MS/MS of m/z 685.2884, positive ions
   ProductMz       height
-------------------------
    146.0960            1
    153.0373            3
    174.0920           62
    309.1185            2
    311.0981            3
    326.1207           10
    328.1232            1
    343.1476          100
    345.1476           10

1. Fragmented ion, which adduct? [2M+H]+
2. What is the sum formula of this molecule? C19H22N2O2S
3. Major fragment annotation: 343.1476 C19H23N2O2S+, 326.1207 C19H20NO2S+, 174.0920 C11H12NO+, 153.0373 C8H9OS+
4. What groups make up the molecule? lactam; secondary amine; benzene ring
5. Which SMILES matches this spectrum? CS(=O)c1ccc(CNCc2cccc(N3CCCC3=O)c2)cc1
6. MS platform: Bruker timsTOF Pro 2
7. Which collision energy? stepped 20/40/60 eV
8. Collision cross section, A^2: 245.3
